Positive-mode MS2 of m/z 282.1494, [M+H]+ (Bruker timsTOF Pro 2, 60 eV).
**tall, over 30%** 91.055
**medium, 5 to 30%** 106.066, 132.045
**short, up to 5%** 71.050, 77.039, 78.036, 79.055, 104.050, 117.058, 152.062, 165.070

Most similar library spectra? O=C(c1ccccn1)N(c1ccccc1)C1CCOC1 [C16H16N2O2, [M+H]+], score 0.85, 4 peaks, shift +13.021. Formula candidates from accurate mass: C13H22F3NS (-1.4 ppm), C18H19NO2 (+1.9 ppm), C13H20ClN5 (+5.0 ppm); 17 CHNOPSFCl formulas within 10 ppm. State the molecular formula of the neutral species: C18H19NO2. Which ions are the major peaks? 132.045 C8H6NO+; 106.066 C7H8N+; 91.055 C7H7+; 77.039 C6H5+; 71.050 C4H7O+. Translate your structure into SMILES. c1ccccc1Cc1ccccc1NC(=O)C1CCCO1.
